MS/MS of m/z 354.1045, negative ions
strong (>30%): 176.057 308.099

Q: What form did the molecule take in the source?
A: [M+HCOO]-
Q: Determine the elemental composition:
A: C12H15N5O5
Q: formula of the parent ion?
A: C13H16N5O7-
Q: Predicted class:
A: Nucleosides, nucleotides, and analogues / Pyrrolopyrimidine nucleosides and nucleotides
Q: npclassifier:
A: Carbohydrates / Nucleosides
Q: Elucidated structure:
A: NC(=O)c1cn(C2OC(CO)C(O)C2O)c2ncnc(N)c12
Q: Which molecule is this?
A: sangivamycin
Q: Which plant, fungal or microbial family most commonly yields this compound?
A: Streptomycetaceae
Q: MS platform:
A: Orbitrap ID-X
Q: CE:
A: NCE 15%
